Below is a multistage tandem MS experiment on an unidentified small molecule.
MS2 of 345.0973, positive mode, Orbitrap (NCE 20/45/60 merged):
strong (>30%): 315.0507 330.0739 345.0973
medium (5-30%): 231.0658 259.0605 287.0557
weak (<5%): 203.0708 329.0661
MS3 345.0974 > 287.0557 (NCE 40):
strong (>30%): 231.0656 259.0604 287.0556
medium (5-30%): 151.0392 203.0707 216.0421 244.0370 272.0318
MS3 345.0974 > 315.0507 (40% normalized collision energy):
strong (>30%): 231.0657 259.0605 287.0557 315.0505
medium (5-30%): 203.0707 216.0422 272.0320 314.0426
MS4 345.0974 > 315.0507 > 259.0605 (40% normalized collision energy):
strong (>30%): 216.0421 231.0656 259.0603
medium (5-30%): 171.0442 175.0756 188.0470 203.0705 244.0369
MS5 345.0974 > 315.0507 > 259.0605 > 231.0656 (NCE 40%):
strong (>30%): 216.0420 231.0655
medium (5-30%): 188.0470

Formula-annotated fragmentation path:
C18H17O7+ -(C3H6O)-> C15H11O6+
C18H17O7+ -(C2H6)-> C16H11O7+ -(C2O2)-> C14H11O5+ -(CO)-> C13H11O4+
Ionization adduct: [M+H]+. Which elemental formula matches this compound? C18H16O7. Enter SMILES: COc1cc(O)c2c(=O)c(OC)c(-c3ccc(O)c(OC)c3)oc2c1. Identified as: Pachypodol. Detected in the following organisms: Pogostemon cablin, Physalis coztomatl, Melicope viticina, among others.
